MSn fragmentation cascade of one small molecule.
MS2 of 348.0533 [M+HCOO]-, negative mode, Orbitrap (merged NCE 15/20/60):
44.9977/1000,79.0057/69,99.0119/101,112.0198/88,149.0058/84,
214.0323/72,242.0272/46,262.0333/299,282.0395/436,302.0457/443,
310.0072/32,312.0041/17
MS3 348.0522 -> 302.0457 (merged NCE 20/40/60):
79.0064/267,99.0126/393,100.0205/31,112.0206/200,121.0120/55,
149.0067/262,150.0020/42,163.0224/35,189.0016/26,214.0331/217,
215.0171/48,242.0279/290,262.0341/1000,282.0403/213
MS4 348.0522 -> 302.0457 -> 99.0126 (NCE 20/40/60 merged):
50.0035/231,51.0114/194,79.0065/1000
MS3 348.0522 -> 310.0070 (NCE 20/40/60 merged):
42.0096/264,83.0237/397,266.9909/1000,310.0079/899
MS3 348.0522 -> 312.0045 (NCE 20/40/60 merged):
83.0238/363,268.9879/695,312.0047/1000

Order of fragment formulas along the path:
C14H13F3NO4S- -(CH2O2)-> C13H11F3NO2S- -(C9H9F2OS)-> C4H2FNO-
formula: C13H12F3NO2S
smiles: O=C(CCC(F)(F)F)NCc1cc(-c2ccco2)cs1
